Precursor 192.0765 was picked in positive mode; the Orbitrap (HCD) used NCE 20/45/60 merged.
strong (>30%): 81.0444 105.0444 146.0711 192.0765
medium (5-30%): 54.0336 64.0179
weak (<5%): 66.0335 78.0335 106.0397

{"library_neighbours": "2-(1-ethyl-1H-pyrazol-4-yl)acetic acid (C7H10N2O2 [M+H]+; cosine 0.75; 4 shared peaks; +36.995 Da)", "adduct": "[M+H]+", "candidate_formulas": "C9H9N3O2 (-1.3 ppm)", "formula": "C9H9N3O2", "precursor_ion": "C9H10N3O2+", "name": "2,5-dimethylpyrazolo[1,5-a]pyrimidine-7-carboxylic acid", "smiles": "Cc1cc(C(=O)O)n2nc(C)cc2n1"}
